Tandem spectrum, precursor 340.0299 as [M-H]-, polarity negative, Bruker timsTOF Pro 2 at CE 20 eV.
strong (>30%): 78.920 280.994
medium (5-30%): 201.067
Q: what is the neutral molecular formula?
C13H16BrN3O3
Identify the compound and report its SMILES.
NC(=O)CC1(O)CCCN(C(=O)c2ccncc2Br)C1
